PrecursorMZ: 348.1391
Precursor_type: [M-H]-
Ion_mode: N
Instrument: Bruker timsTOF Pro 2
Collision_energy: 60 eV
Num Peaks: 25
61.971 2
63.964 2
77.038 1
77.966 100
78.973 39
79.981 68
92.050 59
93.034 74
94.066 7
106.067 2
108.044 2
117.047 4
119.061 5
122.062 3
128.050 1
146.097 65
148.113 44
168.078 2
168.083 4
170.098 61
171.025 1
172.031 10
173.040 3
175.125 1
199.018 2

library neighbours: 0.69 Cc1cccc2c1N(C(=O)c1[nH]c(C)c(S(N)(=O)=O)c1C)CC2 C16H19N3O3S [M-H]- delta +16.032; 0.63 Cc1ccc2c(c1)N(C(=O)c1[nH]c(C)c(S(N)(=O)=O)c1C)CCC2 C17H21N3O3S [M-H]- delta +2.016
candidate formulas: C17H23N3O3S (+1.0 ppm), C14H25Cl2N5O (+7.9 ppm), C14H19N7O4 (-10.0 ppm); 61 CHNOPSFCl formulas within 10 ppm
formula: C17H23N3O3S
fragments: 172.031 C6H8N2O2S-; 148.113 C10H14N-; 146.097 C10H12N-; 94.066 C6H8N-; 92.050 C6H6N-; 79.981 H2NO2S-; 78.973 HNO2S-; 77.966 NO2S-
rdbe: 8
smiles: CCCCN(C(=O)c1[nH]c(C)c(S(N)(=O)=O)c1C)c1ccccc1
